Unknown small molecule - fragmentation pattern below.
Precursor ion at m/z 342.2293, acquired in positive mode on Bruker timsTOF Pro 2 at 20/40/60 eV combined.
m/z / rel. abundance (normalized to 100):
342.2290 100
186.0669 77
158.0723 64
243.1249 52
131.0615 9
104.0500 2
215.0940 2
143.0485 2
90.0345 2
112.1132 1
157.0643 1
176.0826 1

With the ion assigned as [M+H]+, the free molecule has mass 342.2293 - 1.0073 = 341.2220.
Accurate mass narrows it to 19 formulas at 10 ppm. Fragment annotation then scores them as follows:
C11H29ClFN9 +0.5 ppm, 62%
C19H27N5O +1.4 ppm, 100%
C19H35NS2 +2.7 ppm, 26%
C14H27F4N5 +5.2 ppm, 64%
C18H31NO5 +5.3 ppm, 26%
The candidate C19H27N5O wins on explained fragment intensity; error +1.4 ppm, RDBE 9.
Consistent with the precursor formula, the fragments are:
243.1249 C13H15N4O+, loss of C6H13N
186.0669 C10H8N3O+, loss of C9H20N2
158.0723 C9H8N3+, loss of C10H20N2O
131.0615 C8H7N2+, loss of C11H21N3O
Structural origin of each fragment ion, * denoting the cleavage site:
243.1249 *CCCNC(=O)c1cncc(-c2cnn(C)c2)c1
186.0669 *C(=O)c1cncc(-c2cnn(C)c2)c1
158.0723 *c1cncc(-c2cnn(C)c2)c1
The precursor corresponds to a C19H27N5O species with structure CC1CCCN(CCCNC(=O)c2cncc(-c3cnn(C)c3)c2)C1.
